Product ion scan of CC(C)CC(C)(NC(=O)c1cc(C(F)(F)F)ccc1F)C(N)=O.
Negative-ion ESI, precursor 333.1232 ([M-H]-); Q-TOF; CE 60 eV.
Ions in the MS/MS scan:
big peaks (30-100%): 92.9963	143.0113 [C7H2F3-]
mid-size peaks (5-30%): 163.0173 [C7H3F4-]
small peaks (0-5%): 111.0206 [C4H3N2O2-]	112.0289 [C4H4N2O2-]
